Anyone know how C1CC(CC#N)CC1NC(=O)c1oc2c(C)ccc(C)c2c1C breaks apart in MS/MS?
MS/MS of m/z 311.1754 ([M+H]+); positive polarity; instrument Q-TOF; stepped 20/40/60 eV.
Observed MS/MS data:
[
{187.0767, 100} C12H11O2+
{311.1769, 44} C19H23N2O2+
{161.0971, 32} C11H13O+
{131.0866, 21} C10H11+
{91.0554, 11} C7H7+
{133.1022, 9} C10H13+
{116.0630, 9} C9H8+
{108.0819, 7} C7H10N+
{115.0552, 7} C9H7+
{204.1028, 4} C12H14NO2+
]
